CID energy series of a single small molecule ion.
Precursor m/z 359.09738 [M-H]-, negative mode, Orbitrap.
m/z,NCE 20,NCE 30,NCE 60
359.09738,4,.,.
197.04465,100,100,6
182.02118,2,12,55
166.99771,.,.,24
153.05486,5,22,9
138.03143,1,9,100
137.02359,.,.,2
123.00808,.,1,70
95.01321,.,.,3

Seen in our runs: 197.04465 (C9H9O5-) tops the low-energy scan, 138.03143 (C7H6O3-) tops the high-energy scan.
{"fragments": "197.04465 C9H9O5-, 182.02118 C8H6O5-, 153.05486 C8H9O3-, 138.03143 C7H6O3-, 123.00808 C6H3O3-", "formula": "C15H20O10", "class": "Phenylpropanoids and polyketides / Tannins", "smiles": "COc1cc(C(=O)O)cc(OC)c1OC1OC(CO)C(O)C(O)C1O", "name": "Glucosyringic acid"}
